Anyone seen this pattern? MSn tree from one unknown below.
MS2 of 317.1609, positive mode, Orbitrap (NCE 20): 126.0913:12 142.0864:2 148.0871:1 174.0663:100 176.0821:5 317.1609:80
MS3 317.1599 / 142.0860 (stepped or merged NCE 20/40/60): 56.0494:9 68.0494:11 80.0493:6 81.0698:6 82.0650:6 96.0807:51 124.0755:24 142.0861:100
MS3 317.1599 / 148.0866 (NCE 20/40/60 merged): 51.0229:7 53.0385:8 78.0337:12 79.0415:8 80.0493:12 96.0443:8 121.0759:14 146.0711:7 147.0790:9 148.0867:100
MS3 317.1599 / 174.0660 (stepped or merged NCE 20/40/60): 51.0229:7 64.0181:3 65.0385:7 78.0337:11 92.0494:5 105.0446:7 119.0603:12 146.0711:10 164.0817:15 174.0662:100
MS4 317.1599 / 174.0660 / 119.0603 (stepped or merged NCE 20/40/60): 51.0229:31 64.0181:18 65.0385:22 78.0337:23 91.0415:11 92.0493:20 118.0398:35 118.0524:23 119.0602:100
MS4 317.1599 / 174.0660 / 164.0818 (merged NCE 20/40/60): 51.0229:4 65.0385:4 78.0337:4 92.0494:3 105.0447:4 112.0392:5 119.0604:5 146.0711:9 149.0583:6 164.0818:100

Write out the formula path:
C16H21N4O3+, minus C9H9N3O gives C7H12NO2+
C16H21N4O3+, minus C8H11NO3 gives C8H10N3+
C16H21N4O3+, minus C7H13NO2 gives C9H8N3O+, minus C2HNO gives C7H7N2+
adduct	[M+H]+
formula	C16H20N4O3
name	2-(1-{1,3-dimethyl-1H-pyrazolo[3,4-b]pyridine-5-carbonyl}piperidin-3-yl)acetic acid
smiles	Cc1nn(C)c2ncc(C(=O)N3CCCC(CC(=O)O)C3)cc12
